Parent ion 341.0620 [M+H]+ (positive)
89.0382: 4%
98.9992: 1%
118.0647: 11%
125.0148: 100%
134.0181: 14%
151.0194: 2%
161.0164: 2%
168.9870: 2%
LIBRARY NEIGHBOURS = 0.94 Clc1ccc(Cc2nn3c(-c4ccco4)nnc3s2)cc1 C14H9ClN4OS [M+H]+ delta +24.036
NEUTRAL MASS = 340.0549
FORMULA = C17H13ClN4S
FRAGMENTS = 125.0148 C7H6Cl+, 89.0382 C7H5+
SMILES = Cc1ccc(-c2nnc3sc(Cc4cccc(Cl)c4)nn23)cc1
INSTRUMENT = Orbitrap ID-X
COLLISION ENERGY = 60% (normalized)
